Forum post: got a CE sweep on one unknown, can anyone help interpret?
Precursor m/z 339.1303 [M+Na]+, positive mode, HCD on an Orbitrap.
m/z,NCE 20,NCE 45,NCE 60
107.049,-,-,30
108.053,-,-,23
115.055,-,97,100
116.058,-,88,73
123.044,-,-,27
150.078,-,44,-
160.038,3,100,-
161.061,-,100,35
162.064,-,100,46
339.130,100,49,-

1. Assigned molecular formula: C17H20N2O4
2. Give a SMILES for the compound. O(CC(=O)NCCCNC(=O)c1ccco1)c1ccccc1C
